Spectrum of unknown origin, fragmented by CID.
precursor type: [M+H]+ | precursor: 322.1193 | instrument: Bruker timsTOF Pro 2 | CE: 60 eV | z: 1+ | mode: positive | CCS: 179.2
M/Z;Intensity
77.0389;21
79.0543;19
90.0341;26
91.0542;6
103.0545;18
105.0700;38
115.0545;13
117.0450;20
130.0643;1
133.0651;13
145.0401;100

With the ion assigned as [M+H]+, the free molecule has mass 322.1193 - 1.0073 = 321.1120.
Searched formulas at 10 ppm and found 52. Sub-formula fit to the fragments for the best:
C11H15N9OS 0.0 ppm, 100%
C15H16FN3O4 -1.4 ppm, 100%
C18H15N3O3 +2.1 ppm, 100%
C13H16ClN7O +4.8 ppm, 100%
C12H16N7O2P +5.3 ppm, 100%
Tie-break: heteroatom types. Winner C18H15N3O3 (+2.1 ppm, RDBE 13); runner-up C11H15N9OS needs more element kinds.
Main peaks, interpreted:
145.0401 C8H5N2O+, loss of C10H11NO2
133.0651 C9H9O+, loss of C9H7N3O2
117.0450 C7H5N2+, loss of C11H11NO3
115.0545 C9H7+, loss of C9H9N3O3
105.0700 C8H9+, loss of C10H7N3O3
103.0545 C8H7+, loss of C10H9N3O3
91.0542 C7H7+, loss of C11H9N3O3; benzyl/tropylium
79.0543 C6H7+, loss of C12H9N3O3
77.0389 C6H5+, loss of C12H11N3O3; phenyl
Record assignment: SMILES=C1(NC(=O)c2nc3ccccc3c(=O)[nH]2)c2ccccc2CC1O; formula=C18H15N3O3
